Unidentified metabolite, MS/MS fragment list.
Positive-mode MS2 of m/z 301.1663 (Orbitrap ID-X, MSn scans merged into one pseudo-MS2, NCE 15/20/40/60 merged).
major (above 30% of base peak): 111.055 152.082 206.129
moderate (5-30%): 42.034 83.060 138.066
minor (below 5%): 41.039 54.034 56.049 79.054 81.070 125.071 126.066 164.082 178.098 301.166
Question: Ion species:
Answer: [M+H]+
Question: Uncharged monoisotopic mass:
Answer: 300.1586
Question: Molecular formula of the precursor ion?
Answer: C16H21N4O2+
Question: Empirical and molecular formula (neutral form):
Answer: C16H20N4O2
Question: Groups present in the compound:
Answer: pyridine; piperidine
Question: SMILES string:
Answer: C1C(COc2ccncc2)CCCN1c1nccn(C)c1=O
Question: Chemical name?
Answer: 1-methyl-3-{3-[(pyridin-4-yloxy)methyl]piperidin-1-yl}-1,2-dihydropyrazin-2-one
